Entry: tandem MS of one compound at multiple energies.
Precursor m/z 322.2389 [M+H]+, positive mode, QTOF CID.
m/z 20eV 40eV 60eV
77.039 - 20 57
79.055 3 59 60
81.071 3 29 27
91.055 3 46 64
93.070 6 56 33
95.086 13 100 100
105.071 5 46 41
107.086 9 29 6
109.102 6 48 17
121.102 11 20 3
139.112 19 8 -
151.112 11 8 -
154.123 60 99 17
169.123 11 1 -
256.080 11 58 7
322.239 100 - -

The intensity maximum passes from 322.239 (C19H32NO3+) at low energy to 95.086 (C7H11+) at high energy.
Question: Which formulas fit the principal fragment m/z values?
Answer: 169.123 C10H17O2+, 154.123 C9H16NO+, 151.112 C10H15O+, 139.112 C9H15O+, 121.102 C9H13+, 109.102 C8H13+, 107.086 C8H11+, 105.071 C8H9+
Question: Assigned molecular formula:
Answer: C19H31NO3
Question: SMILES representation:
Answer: O=C(CC1CC2CCC1C2)NC(C1CC1)C1(CO)CCOCC1
